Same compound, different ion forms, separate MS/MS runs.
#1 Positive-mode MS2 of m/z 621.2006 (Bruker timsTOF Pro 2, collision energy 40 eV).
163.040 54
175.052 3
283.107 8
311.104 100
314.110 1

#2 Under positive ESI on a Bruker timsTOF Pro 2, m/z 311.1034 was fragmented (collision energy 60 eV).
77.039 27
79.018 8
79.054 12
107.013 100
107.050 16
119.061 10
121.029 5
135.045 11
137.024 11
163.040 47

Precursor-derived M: 310.0967 from 621.2006 as [2M+H]+, 310.0961 from 311.1034 as [M+H]+.
Question: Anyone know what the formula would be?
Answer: C17H14N2O4
Question: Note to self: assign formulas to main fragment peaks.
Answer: from the [2M+H]+ precursor, 311.104 C17H15N2O4+, 283.107 C16H15N2O3+, 175.052 C9H7N2O2+, 163.040 C9H7O3+
Question: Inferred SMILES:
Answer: O=C1CN(C(=O)c2cccc3c2OCCO3)c2ccccc2N1
